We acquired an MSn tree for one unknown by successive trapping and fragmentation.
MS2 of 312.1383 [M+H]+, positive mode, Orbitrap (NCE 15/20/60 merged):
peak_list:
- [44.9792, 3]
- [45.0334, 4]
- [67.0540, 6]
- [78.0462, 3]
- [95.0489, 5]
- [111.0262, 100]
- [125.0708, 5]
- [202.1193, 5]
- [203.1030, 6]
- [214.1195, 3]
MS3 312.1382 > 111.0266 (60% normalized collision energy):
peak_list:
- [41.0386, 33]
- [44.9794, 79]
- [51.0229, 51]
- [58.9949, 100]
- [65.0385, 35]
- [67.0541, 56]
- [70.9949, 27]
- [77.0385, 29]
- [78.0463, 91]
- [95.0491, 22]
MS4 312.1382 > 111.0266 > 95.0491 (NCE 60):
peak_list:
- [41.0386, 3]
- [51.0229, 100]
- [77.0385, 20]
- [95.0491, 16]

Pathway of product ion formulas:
C14H22N3O3S+ -(C8H15N3O3)-> C6H7S+
Q: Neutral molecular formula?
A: C14H21N3O3S
Q: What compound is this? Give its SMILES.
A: COCC(=O)N1CCN(C(=O)NCc2ccc(C)s2)CC1
